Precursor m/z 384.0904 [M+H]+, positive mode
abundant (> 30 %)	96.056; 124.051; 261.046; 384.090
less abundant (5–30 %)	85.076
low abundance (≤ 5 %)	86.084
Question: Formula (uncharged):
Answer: C15H18ClN5O3S
Question: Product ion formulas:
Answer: 261.046 C10H14ClN2O2S+; 124.051 C5H6N3O+; 96.056 C4H6N3+
Question: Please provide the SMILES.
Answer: O=C(CCc1nnc[nH]1)N1CCN(S(=O)(=O)c2ccc(Cl)cc2)CC1
Question: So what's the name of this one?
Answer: 1-[4-(4-chlorobenzenesulfonyl)piperazin-1-yl]-3-(4H-1,2,4-triazol-3-yl)propan-1-one
Question: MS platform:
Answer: Bruker timsTOF Pro 2
Question: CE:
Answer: stepped 20/40/60 eV
Question: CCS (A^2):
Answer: 183.1
